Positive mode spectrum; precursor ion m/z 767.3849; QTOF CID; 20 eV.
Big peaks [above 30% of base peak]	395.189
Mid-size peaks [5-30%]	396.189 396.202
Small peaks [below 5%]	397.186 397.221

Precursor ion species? [2M+Na]+. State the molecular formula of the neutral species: C20H28N4OS.
